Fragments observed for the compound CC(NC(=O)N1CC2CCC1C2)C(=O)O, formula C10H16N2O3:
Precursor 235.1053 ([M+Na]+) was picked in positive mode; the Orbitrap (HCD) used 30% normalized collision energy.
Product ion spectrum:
peak_mz & Abundance & annotation \\
98.0960 & 77 & C6H12N+ \\
120.0779 & 47 & C6H11NNa+ \\
138.0157 & 100 & C4H5NNaO3+ \\
235.1050 & 42 & C10H16N2NaO3+ \\
